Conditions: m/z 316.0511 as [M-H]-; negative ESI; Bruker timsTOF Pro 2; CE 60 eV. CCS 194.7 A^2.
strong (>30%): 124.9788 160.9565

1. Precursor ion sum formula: C14H16Cl2NO3-
2. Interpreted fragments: 160.9565 C6H3Cl2O-; 124.9788 C6H2ClO-
3. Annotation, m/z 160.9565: C6H3Cl2O-
4. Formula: C14H17Cl2NO3
5. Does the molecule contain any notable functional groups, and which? carboxylic acid, tertiary amine, benzene ring, piperidine, aryl chloride
6. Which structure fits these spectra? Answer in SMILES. O=C(O)CCN1CCCC(Oc2ccc(Cl)c(Cl)c2)C1
